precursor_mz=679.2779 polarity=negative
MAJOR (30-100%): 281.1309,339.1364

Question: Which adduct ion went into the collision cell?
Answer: [2M-H]-
Question: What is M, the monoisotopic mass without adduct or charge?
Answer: 340.1423
Question: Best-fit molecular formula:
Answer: C19H20N2O4
Question: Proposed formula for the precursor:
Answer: C38H39N4O8-
Question: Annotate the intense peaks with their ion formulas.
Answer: 339.1364 C19H19N2O4-, 281.1309 C17H17N2O2-
Question: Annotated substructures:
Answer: carboxylic acid, amide, aniline nitrogen, benzene ring
Question: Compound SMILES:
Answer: C(=O)(c1ccc(OCC(=O)O)cc1)N1CCCN(C)c2ccccc21
Question: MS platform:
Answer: Bruker timsTOF Pro 2
Question: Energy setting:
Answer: stepped 20/40/60 eV
Question: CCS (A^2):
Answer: 244.4
